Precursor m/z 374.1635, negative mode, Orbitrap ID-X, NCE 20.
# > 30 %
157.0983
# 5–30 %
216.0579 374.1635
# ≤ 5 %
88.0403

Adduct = [M-H]-
Neutral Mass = 375.1707
Candidate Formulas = C18H22FN5O3 (+0.3 ppm), C15H27Cl2N7 (+0.7 ppm), C13H25F4N5OS (-2.2 ppm), C21H21N5O2 (+3.3 ppm); 36 CHNOPSFCl formulas within 5 ppm
Formula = C18H22FN5O3
Smiles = COCC(=O)N1CCN(C(=O)NCc2ccc(-n3ccnc3)c(F)c2)CC1
